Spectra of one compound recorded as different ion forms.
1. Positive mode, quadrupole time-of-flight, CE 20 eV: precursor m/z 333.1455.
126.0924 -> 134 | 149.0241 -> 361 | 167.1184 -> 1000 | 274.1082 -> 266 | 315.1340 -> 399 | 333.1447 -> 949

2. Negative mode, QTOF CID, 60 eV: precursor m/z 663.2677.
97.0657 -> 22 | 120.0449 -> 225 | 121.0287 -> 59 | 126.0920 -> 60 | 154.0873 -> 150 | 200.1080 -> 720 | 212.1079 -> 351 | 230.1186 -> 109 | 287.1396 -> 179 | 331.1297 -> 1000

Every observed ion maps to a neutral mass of 332.1382 from 333.1455 as [M+H]+; 332.1375 from 663.2677 as [2M-H]-.
{"formula": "C17H20N2O5", "fragments": "from the [2M-H]- precursor, 331.1297 C17H19N2O5-, 287.1396 C16H19N2O3-, 212.1079 C14H14NO-, 200.1080 C13H14NO-, 120.0449 C7H6NO-", "smiles": "CNC(=O)C12CCOCC1CN(C(=O)c1cccc(C(=O)O)c1)C2"}
